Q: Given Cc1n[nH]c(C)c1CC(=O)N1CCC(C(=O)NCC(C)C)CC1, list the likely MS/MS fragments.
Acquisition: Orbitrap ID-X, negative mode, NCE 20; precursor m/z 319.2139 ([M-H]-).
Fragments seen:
S (>30%): [159.0665 319.2141 [C17H27N4O2-]]
M (5-30%): [135.0567 [C7H7N2O-] 152.0832 [C7H10N3O-] 183.1505 [C10H19N2O-]]
